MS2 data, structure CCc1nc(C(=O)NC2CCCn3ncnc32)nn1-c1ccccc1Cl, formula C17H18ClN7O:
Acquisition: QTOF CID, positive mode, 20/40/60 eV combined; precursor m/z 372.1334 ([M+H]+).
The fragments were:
#mass/charge | Relative intensity (%)
372.1339 | 100
122.0719 | 95
234.0434 | 69
251.0698 | 29
151.0062 | 28
252.0611 | 9
99.0002 | 7
111.0002 | 7
208.0640 | 6
179.0012 | 4
139.0063 | 3
233.0593 | 3
CCS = 193.2
